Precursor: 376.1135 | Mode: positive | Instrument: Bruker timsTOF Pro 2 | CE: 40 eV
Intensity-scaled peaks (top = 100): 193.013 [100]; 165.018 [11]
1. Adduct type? [M+H]+
2. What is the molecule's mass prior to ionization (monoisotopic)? 375.1053
3. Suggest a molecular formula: C18H18FN3O3S
4. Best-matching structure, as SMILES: COC1CC(c2nnc(C)o2)N(C(=O)c2sc3ccc(F)cc3c2C)C1
